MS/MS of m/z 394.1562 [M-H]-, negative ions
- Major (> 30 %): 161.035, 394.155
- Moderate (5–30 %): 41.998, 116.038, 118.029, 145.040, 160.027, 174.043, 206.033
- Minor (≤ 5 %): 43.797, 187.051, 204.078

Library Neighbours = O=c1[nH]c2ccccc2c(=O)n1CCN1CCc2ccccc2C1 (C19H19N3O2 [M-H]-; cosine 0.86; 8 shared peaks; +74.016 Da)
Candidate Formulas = C17H22F5N3O2 (+0.7 ppm), C20H22ClN7 (+2.4 ppm), C22H22FN3O3 (-2.6 ppm), C15H22FN9OS (-4.4 ppm); 51 CHNOPSFCl formulas within 5 ppm
Formula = C22H22FN3O3
Fragments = 204.078 C10H10N3O2-, 174.043 C9H6N2O2-, 161.035 C8H5N2O2-, 160.027 C8H4N2O2-, 145.040 C8H5N2O-, 116.038 C7H4N2-, 41.998 CNO-
Diagnostic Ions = 41.998 = cyanate
Class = Organic oxygen compounds > Organooxygen compounds > Carbonyl compounds
Smiles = O=C(c1ccc(F)cc1)C1CCN(CCn2c(=O)[nH]c3ccccc3c2=O)CC1
Name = Ketanserin
Instrument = Orbitrap ID-X
Collision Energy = merged NCE 20/60
